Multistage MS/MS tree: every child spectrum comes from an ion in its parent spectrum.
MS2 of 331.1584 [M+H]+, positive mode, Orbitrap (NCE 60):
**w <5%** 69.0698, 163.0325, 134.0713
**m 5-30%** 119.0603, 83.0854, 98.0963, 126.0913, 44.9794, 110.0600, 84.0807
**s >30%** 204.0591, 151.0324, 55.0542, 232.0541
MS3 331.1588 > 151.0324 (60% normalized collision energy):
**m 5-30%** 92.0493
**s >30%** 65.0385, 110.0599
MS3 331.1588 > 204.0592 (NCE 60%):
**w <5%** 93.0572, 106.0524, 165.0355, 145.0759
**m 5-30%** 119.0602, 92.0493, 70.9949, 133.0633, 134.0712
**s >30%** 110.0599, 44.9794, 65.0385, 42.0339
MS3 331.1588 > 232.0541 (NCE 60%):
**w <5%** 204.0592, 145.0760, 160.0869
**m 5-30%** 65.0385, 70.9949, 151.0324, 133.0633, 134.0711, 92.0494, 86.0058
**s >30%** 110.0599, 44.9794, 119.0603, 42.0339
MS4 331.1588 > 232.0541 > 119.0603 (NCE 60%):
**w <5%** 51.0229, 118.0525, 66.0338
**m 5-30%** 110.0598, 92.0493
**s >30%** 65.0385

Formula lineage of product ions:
C17H23N4OS+ -(C10H16N2O)-> C7H7N2S+
C17H23N4OS+ -(C7H13NO)-> C10H10N3S+
C17H23N4OS+ -(C6H13N)-> C11H10N3OS+
Formula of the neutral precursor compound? C17H22N4OS
Resolved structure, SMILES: Cc1ccnc(Nc2nc(C)c(C(=O)N3CCC(C)CC3)s2)c1
Q: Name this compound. 4-METHYL-N-[4-METHYL-5-(4-METHYLPIPERIDINE-1-CARBONYL)-1,3-THIAZOL-2-YL]PYRIDIN-2-AMINE
